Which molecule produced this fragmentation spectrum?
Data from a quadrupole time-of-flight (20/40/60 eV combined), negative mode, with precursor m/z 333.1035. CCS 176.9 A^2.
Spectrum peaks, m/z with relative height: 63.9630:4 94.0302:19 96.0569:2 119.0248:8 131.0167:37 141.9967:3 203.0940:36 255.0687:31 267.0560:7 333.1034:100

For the [M-H]- case the neutral comes to 333.1035 + 1.0073 = 334.1108 Da.
Formula: C15H18N4O3S, +2.4 ppm, RDBE 9 (one of 79 candidates at 10 ppm).
Explaining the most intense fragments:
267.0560 C10H11N4O3S-, loss of C5H6
203.0940 C10H11N4O-, loss of C5H6O2S
131.0167 C5H7O2S-, loss of C10H10N4O
94.0302 C5H4NO-, loss of C10H13N3O2S
63.9630 O2S-, loss of C15H17N4O
Portions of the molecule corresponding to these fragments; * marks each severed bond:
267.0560 *S(=O)(=O)Nc1c(C)nn(C)c1Oc1cccnc1
203.0940 *Nc1c(C)nn(C)c1Oc1cccnc1
131.0167 *S(=O)(=O)CCCC#C
94.0302 *Oc1cccnc1
Our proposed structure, C#CCCCS(=O)(=O)Nc1c(C)nn(C)c1Oc1cccnc1, matches the formula C15H18N4O3S.
